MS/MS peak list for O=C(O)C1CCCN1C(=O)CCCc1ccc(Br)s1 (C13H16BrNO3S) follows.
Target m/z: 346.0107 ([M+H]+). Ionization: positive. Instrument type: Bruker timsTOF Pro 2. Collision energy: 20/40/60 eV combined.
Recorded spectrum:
mz           Intensity    Ion
70.0658      37           C4H8N+
97.0123      5            C5H5S+
116.0710     72           C5H10NO2+
123.0269     23           C7H7S+
124.0358     26           C7H8S+
134.0190     15           C8H6S+
174.9219     84           C5H4BrS+
188.9370     8            C6H6BrS+
230.9483     100          C8H8BrOS+
266.0848     68           C13H16NO3S+
300.0072     9            C12H15BrNOS+
346.0108     9            C13H17BrNO3S+
